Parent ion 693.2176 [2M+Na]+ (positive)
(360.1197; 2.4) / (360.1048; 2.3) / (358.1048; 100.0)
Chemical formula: C15H17F4NO3
MS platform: Bruker timsTOF Pro 2
Energy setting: 20 eV
Collision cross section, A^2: 233.9
